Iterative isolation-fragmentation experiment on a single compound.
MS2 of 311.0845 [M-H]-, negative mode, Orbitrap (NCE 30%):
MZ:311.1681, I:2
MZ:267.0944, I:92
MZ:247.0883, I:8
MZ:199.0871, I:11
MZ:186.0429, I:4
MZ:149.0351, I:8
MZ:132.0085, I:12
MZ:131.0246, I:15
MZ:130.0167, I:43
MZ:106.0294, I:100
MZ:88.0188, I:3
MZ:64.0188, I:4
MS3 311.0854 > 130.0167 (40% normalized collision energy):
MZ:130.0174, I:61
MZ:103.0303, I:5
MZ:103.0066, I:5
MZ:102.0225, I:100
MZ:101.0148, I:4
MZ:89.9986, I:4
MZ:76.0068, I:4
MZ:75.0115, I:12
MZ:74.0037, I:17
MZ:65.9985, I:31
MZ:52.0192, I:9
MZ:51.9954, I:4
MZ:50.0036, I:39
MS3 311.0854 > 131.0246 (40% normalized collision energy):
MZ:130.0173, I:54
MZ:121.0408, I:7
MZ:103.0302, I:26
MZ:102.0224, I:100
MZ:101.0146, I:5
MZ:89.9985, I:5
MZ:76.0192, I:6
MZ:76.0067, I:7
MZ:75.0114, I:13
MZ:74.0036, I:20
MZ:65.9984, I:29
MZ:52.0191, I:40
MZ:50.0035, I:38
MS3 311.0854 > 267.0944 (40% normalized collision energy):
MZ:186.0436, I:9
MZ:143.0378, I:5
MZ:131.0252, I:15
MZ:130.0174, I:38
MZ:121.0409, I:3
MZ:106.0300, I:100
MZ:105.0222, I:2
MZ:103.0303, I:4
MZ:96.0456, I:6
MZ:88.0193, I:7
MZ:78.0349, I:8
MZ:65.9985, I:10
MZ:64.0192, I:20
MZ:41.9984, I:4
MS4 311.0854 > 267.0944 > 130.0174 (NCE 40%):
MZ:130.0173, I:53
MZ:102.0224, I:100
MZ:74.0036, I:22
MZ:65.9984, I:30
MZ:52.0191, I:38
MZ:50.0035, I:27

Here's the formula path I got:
C14H13F2N2O4- -(C7H11F2O3)-> C7H2N2O-
C14H13F2N2O4- -(C7H10F2O3)-> C7H3N2O-
C14H13F2N2O4- -(CO2)-> C13H13F2N2O2- -(C6H11F2O)-> C7H2N2O-
{"formula": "C14H14F2N2O4", "name": "5-[(1,1-difluoro-2-methylpent-4-en-2-yl)carbamoyl]-4H-furo[3,2-b]pyrrole-3-carboxylic acid", "smiles": "C(=O)(NC(C)(CC=C)C(F)F)c1cc2occ(C(=O)O)c2[nH]1"}
